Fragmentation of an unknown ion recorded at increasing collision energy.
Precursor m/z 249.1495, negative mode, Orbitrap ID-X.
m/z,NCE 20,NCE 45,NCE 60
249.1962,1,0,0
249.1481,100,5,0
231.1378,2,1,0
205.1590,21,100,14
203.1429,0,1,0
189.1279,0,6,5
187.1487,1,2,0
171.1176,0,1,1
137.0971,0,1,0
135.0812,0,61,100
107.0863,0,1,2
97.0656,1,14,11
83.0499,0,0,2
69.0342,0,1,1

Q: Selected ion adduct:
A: [M-H]-
Q: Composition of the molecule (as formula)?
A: C15H22O3
Q: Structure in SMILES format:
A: C=C(C(=O)O)C1CCC2(C)CCCC(=C)C2C1O
